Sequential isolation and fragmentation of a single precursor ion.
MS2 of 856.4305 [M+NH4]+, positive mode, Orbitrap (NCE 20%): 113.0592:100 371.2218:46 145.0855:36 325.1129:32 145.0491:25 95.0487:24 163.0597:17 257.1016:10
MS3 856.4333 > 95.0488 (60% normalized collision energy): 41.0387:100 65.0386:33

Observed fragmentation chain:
C42H66NO17+ -(C36H59NO16)-> C6H7O+
{"formula": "C42H62O17", "class": "Organic oxygen compounds > Organooxygen compounds > Carbohydrates and carbohydrate conjugates", "name": "Dehydroadynerigenin beta-neritrioside", "smiles": "COC1CC(OC2CCC3(C)C(CCC45OC46CC=C(C4=CC(=O)OC4)C6(C)CCC35)C2)OC(C)C1OC1OC(COC2OC(CO)C(O)C(O)C2O)C(O)C(O)C1O"}
